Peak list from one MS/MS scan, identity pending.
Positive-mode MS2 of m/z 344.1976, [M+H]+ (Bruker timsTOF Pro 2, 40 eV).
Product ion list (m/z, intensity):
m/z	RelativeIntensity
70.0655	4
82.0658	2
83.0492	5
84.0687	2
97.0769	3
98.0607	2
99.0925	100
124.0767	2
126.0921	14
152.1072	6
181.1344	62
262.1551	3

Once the [M+H]+ adduct is accounted for, M = 344.1976 - 1.0073 = 343.1903 Da.
Elemental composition C19H25N3O3 (+2.1 ppm, RDBE 9), picked from 40 formulas within 10 ppm.
Main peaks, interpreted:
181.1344 C10H17N2O+, loss of C9H9NO2
152.1072 C9H14NO+, loss of C10H12N2O2
126.0921 C7H12NO+, loss of C12H14N2O2
99.0925 C5H11N2+, loss of C14H15NO3
83.0492 C5H7O+, loss of C14H19N3O2
Explained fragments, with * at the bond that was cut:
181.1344 *CN1CCN(C(=O)C2CCC2)CC1
152.1072 *CCN(CC*)C(=O)C1CCC1
99.0925 *CN1CCN(*)CC1
83.0492 *C(=O)C1CCC1
Output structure O=C(C1CCC1)N1CCN(CC(=O)N2CCOc3ccccc32)CC1, formula C19H25N3O3.
